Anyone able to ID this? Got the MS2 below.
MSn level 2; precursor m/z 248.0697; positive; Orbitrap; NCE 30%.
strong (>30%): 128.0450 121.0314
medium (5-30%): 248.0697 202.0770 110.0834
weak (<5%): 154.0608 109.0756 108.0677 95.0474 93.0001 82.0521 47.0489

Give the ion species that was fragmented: [M+H]+
What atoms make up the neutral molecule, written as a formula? C8H13N3O4S
Proposed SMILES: CCS(=O)(=O)CCn1c([N+](=O)[O-])cnc1C
Which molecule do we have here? tinidazole
